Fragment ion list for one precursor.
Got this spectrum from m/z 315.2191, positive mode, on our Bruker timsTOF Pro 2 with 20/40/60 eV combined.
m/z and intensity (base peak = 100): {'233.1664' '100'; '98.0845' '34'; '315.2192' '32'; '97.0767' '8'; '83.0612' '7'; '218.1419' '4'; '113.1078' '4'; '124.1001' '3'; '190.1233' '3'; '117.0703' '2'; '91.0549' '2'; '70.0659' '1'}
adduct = [M+H]+
formula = C18H26N4O
smiles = n1(C)ccnc1C1CN(CC(O)Cc2ccccc2)CCN1C
name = (2R)-1-[4-methyl-3-(1-methyl-1H-imidazol-2-yl)piperazin-1-yl]-3-phenylpropan-2-ol
